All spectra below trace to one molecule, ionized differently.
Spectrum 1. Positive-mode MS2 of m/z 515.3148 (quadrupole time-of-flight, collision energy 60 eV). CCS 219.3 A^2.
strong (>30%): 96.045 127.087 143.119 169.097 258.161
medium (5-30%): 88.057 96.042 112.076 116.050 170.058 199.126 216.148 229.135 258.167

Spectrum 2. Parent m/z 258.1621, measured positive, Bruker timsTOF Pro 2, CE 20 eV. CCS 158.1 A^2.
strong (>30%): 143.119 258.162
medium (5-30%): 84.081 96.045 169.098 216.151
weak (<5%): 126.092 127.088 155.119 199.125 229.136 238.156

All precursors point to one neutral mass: 257.1538 from 515.3148 as [2M+H]+, 257.1548 from 258.1621 as [M+H]+.
FORMULA: C12H20FN3O2
FRAGMENTS: from the [2M+H]+ precursor, 258.161 C12H21FN3O2+; 229.135 C11H18FN2O2+; 169.097 C8H13N2O2+; 143.119 C7H15N2O+; 127.087 C6H11N2O+
SMILES: CC(=O)NC1CCCN(C(=O)C2(F)CCNC2)C1
